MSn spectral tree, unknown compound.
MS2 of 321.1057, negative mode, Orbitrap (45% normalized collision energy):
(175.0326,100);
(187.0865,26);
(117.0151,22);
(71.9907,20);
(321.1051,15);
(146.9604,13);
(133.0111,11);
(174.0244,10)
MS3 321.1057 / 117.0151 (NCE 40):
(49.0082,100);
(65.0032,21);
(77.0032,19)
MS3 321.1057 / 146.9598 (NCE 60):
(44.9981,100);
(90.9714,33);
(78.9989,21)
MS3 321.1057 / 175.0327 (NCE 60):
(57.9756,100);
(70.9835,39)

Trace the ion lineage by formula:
C19H17N2OS-, minus C10H10O gives C9H7N2S-
adduct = [M-H]-
formula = C19H18N2OS
smiles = CCC(C(=O)Nc1nc(-c2ccccc2)cs1)c1ccccc1
